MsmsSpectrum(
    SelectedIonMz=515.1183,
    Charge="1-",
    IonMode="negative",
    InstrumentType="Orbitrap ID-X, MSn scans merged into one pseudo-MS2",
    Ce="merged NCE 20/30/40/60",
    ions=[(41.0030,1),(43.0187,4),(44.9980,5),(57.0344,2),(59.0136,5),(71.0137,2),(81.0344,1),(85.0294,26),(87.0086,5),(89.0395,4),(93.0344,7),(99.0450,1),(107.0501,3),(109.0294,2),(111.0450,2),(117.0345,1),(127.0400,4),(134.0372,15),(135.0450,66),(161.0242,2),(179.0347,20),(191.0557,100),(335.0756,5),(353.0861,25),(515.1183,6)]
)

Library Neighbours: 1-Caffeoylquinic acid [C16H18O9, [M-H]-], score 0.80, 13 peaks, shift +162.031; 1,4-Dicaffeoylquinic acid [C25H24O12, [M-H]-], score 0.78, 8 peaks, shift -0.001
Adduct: [M-H]-
Formula: C25H24O12
Np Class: Shikimates and Phenylpropanoids > Phenylpropanoids (C6-C3) > Cinnamic acids and derivatives
Smiles: O=C(C=Cc1ccc(O)c(O)c1)OC1CC(OC(=O)C=Cc2ccc(O)c(O)c2)(C(=O)O)CC(O)C1O
Name: Cynarin
